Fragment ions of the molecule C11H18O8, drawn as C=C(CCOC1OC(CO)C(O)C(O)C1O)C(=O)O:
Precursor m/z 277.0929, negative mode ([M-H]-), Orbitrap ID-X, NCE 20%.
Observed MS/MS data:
59.0135(968) = C2H3O2- | 71.0135(593) = C3H3O2- | 89.0241(1000) = C3H5O3- | 97.0292(313) = C5H5O2- | 101.0241(700) = C4H5O3- | 113.0242(318) = C5H5O3- |
119.0347(541) = C4H7O4- | 277.0913(316) = C11H17O8-
